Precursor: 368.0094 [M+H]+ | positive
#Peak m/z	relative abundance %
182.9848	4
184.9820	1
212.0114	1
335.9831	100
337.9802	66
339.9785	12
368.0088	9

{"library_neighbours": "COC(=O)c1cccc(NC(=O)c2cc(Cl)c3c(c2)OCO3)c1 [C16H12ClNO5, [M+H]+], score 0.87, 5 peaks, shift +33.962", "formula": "C16H11Cl2NO5", "neutral_losses": "CH4O (methanol) to 335.9831", "groups": "ester; amide; methoxy; benzene ring; aryl chloride", "smiles": "COC(=O)c1cc(NC(=O)c2cc(Cl)c3c(c2)OCO3)ccc1Cl", "instrument": "Bruker timsTOF Pro 2", "collision_energy": "20 eV", "ccs": "186.8"}
